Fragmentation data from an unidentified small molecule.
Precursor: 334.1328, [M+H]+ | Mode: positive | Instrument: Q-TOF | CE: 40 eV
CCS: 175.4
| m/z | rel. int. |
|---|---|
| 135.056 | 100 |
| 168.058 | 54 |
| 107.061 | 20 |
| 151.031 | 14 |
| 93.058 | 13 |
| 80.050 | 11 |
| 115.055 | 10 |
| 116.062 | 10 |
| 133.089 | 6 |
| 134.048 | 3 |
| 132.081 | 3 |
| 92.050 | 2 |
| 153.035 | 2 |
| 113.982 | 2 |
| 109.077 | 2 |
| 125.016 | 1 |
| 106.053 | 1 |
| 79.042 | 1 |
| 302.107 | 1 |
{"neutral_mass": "333.1244", "precursor_ion": "C17H21ClN3O2+", "fragments": "168.058 C9H11ClN+; 151.031 C9H8Cl+; 135.056 C7H7N2O+; 116.062 C9H8+; 115.055 C9H7+; 107.061 C6H7N2+; 93.058 C6H7N+; 80.050 C5H6N+", "formula": "C17H20ClN3O2", "rdbe": "9", "groups": "methoxy; urea; benzene ring; pyridine; aryl chloride", "smiles": "COC(c1ccc(Cl)cc1)C(C)NC(=O)NCc1ccncc1", "name": "1-[1-(4-chlorophenyl)-1-methoxypropan-2-yl]-3-[(pyridin-4-yl)methyl]urea"}
